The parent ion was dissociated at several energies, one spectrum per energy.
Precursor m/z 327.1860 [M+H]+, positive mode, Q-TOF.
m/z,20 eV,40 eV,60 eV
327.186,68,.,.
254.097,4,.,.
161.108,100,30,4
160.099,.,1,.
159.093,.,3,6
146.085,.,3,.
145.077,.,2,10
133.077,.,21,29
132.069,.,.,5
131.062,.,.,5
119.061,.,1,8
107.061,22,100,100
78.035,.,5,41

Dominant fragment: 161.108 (C10H13N2+) at low energy, 107.061 (C6H7N2+) at high energy.
- Empirical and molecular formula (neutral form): C15H26N4O2S
- SMILES: CC(C)N(C)S(=O)(=O)N(C)C1CCN(c2ccccn2)CC1
